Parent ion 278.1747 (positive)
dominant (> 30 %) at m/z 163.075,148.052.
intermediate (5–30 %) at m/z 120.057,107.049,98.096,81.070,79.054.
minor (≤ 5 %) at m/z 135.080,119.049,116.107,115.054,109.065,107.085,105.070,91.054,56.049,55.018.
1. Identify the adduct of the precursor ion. [M+H]+
2. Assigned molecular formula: C16H23NO3
3. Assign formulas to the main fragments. 163.075 C10H11O2+, 148.052 C9H8O2+, 120.057 C8H8O+, 107.049 C7H7O+, 98.096 C6H12N+, 91.054 C7H7+, 81.070 C6H9+, 79.054 C6H7+
4. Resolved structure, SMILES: CC(C)c1ccc(C(=O)NC2CCCCC2O)c(O)c1
5. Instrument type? Orbitrap ID-X
6. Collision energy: NCE 60
